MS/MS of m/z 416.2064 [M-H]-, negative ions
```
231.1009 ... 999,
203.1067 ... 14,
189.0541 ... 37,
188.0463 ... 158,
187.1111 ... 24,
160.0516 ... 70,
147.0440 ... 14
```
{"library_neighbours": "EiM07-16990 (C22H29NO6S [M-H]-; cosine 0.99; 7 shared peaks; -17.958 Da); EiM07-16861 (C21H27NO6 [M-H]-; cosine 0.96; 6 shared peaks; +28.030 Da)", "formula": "C23H31NO6", "smiles": "CCCCc1cc(=O)oc2c(C)c(OC(C)C(=O)NC(CC(C)C)C(=O)O)ccc12", "name": "EiM07-16987", "instrument": "Orbitrap ID-X", "collision_energy": "60% (normalized)"}
